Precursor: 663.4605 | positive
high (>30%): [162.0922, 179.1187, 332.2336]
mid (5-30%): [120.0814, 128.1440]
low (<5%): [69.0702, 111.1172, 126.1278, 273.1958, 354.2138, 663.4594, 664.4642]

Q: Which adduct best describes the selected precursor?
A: [2M+H]+
Q: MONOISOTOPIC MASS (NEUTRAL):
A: 331.2260
Q: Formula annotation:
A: C19H29N3O2
Q: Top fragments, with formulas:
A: 332.2336 C19H30N3O2+; 273.1958 C17H25N2O+; 179.1187 C10H15N2O+; 162.0922 C10H12NO+; 128.1440 C8H18N+; 126.1278 C8H16N+; 120.0814 C8H10N+; 111.1172 C8H15+
Q: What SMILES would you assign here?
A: c1ccc(CNC(=O)NCC2CCC(C)CC2)cc1CNC(C)=O
Q: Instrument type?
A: Bruker timsTOF Pro 2
Q: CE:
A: stepped 20/40/60 eV
Q: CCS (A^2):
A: 259.9
